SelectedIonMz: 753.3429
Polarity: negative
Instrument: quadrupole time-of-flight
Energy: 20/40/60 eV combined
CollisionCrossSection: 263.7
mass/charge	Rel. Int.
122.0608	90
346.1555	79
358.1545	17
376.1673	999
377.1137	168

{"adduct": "[2M-H]-", "neutral_mass": "377.1739", "formula": "C22H23N3O3", "smiles": "c1cccc(Cn2cc(C3OCCC3C(=O)Nc3ccc(C)cc3O)cn2)c1"}
